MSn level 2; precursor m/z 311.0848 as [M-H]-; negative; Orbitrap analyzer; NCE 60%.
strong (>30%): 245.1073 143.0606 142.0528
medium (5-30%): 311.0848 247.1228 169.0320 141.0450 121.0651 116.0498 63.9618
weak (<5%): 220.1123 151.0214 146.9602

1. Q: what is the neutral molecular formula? C17H16N2O2S
2. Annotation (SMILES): Cc1ccc(S(=O)(=O)Nc2cnc3ccccc3c2)cc1C
